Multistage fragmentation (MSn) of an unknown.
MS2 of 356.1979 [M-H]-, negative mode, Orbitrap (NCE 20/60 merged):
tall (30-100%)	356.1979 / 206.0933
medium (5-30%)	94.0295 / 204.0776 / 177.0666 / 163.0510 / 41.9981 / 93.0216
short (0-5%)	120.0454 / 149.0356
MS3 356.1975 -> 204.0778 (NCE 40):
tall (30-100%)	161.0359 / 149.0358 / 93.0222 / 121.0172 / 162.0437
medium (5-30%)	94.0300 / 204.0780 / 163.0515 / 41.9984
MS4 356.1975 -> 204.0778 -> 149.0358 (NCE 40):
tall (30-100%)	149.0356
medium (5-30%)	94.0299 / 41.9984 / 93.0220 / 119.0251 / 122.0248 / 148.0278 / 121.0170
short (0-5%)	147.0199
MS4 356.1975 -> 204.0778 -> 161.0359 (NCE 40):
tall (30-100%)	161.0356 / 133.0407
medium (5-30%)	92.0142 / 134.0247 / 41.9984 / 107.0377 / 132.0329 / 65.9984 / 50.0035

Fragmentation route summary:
C20H26N3O3- -(C10H16O)-> C10H10N3O2- -(C3H5N)-> C7H5N2O2-
C20H26N3O3- -(C10H16O)-> C10H10N3O2- -(C2H5N)-> C8H5N2O2-
{"formula": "C20H27N3O3", "smiles": "O=C(c1ccc(=O)[nH]c1)N1CCN(C(=O)C2CC2C2CCCCC2)CC1"}
